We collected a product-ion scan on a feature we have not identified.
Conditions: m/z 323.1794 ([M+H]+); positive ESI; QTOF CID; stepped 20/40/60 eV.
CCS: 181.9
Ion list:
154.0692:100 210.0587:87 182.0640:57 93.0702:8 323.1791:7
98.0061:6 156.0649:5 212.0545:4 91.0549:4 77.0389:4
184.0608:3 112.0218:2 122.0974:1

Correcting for [M+H]+, the parent compound comes out at 323.1794 - 1.0073 = 322.1721 Da.
29 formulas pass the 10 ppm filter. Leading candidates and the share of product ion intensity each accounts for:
C10H26N8S2 -0.2 ppm, 72%
C17H26N2O2S +1.9 ppm, 95%
C12H27ClN6S +4.6 ppm, 93%
Formula C17H26N2O2S matches the most product ion signal (+1.9 ppm, 6 rings plus double bonds).
Sub-formulas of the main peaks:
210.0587 C10H12NO2S+, loss of C7H15N
182.0640 C9H12NOS+, loss of C8H15NO
154.0692 C8H12NS+, loss of C9H15NO2
98.0061 C4H4NS+, loss of C13H23NO2
93.0702 C7H9+, loss of C10H18N2O2S
Formula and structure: C17H26N2O2S; O=c1sc2c(n1CC(=O)NC1CCCCCC1)CCCCC2
